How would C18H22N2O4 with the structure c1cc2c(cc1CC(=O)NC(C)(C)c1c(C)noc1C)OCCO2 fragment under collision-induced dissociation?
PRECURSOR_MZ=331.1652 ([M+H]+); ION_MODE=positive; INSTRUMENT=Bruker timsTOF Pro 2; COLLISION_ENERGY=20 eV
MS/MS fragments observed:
96.0815   4%; 138.0922   100%; 149.0604   13%; 194.0821   23%; 331.1661   42%
Collision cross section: 177.0
